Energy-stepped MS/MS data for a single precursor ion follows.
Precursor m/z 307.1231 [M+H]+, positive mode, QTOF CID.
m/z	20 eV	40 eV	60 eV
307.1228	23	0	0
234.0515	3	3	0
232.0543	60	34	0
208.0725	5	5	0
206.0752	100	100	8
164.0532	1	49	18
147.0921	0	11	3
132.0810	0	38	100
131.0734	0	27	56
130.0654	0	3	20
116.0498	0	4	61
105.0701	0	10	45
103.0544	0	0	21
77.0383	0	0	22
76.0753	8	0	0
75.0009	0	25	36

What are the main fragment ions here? 232.0543 C11H10N3OS+, 206.0752 C10H12N3S+, 105.0701 C8H9+, 103.0544 C8H7+, 77.0383 C6H5+
What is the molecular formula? C14H18N4O2S
Elucidated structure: Cc1cc(C)cc(-c2nnc(NC(=O)NC(C)CO)s2)c1
